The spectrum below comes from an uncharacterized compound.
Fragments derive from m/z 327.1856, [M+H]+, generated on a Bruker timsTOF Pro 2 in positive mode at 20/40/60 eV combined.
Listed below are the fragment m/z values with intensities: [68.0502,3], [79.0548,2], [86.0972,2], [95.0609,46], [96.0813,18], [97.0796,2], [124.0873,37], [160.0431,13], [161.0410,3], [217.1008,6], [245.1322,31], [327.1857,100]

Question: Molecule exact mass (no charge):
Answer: 326.1776
Question: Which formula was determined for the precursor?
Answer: C15H27N4O2S+
Question: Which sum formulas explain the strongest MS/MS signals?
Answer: 245.1322 C11H21N2O2S+; 124.0873 C6H10N3+; 95.0609 C5H7N2+
Question: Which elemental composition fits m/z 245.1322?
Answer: C11H21N2O2S+
Question: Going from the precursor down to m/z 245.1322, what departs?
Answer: C4H6N2
Question: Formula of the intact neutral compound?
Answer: C15H26N4O2S
Question: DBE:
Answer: 5
Question: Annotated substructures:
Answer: sulfonamide; piperidine; pyrrolidine; pyrazole
Question: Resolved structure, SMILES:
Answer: CC(C)CN(Cc1cnn(C)c1)S(=O)(=O)N1CC2CCC1C2
Question: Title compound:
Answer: N-[(1-methyl-1H-pyrazol-4-yl)methyl]-N-(2-methylpropyl)-2-azabicyclo[2.2.1]heptane-2-sulfonamide
